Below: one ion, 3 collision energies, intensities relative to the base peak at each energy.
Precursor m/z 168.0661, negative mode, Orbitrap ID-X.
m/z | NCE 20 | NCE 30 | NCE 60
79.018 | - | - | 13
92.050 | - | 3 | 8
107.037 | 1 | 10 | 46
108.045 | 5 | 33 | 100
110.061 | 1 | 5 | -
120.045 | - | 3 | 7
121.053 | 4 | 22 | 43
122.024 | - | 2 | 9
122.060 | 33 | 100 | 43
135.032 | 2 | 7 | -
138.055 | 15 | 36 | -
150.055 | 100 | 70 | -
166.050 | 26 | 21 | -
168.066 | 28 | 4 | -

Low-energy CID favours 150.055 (C8H8NO2-), whereas high-energy CID favours 108.045 (C6H6NO-).
{"adduct": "[M-H]-", "fragments": "150.055 C8H8NO2-, 138.055 C7H8NO2-, 122.060 C7H8NO-, 121.053 C7H7NO-, 108.045 C6H6NO-, 107.037 C6H5NO-", "formula": "C8H11NO3", "smiles": "Cc1ncc(CO)c(CO)c1O", "name": "pyridoxine", "reported_from": "Homo sapiens, Escherichia coli"}
